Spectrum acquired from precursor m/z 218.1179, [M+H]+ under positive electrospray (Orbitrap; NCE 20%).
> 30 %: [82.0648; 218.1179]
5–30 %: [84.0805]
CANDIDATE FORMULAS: C6H15N7S (-1.6 ppm), C13H15NO2 (+1.6 ppm), C10H16FNO3 (-3.7 ppm)
FORMULA: C13H15NO2
PRECURSOR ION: C13H16NO2+
FRAGMENTS: 84.0805 C5H10N+; 82.0648 C5H8N+
DIAGNOSTIC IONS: 84.0805 = tetrahydropyridinium (piperidine type)
CLASS: Organoheterocyclic compounds / Indolizidines
NP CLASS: Alkaloids / Lysine alkaloids / Quinolizidine alkaloids
GROUPS: lactone, tertiary amine, piperidine, pyrrolidine
SMILES: O=C1C=C2C=CC3CC2(O1)C1CCCCN31
MAIN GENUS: Flueggea
